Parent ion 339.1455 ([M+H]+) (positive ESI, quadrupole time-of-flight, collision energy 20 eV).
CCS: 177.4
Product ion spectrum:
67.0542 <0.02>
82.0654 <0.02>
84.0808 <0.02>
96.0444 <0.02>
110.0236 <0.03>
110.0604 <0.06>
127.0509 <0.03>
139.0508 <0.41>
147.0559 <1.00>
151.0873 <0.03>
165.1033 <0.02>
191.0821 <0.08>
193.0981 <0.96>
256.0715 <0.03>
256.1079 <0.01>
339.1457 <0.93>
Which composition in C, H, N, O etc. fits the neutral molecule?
C18H18N4O3
Canonical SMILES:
Cc1cc(C(=O)N2CCC(n3cnc4ccccc4c3=O)CC2)no1
What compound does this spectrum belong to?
3-[1-(5-methyl-1,2-oxazole-3-carbonyl)piperidin-4-yl]-3,4-dihydroquinazolin-4-one
